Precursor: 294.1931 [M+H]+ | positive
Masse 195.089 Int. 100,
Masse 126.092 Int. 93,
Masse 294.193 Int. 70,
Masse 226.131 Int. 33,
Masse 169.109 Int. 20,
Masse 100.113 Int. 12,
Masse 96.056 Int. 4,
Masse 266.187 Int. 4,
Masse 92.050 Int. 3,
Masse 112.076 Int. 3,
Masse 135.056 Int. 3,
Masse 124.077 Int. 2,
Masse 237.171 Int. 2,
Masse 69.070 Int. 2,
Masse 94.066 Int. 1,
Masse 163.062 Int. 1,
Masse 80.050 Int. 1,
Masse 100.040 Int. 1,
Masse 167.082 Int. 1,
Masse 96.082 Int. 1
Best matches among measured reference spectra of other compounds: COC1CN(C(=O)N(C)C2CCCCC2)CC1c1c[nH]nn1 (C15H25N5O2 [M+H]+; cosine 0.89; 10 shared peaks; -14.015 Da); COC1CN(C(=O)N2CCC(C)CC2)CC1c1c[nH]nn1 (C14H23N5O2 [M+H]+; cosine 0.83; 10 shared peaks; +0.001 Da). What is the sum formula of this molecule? C14H23N5O2. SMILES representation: COC1CN(C(=O)N(C)C2CCCC2)CC1c1c[nH]nn1. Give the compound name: rac-(3R,4R)-N-cyclopentyl-3-methoxy-N-methyl-4-(1H-1,2,3-triazol-4-yl)pyrrolidine-1-carboxamide. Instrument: Bruker timsTOF Pro 2. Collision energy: 20 eV. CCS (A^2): 169.8.
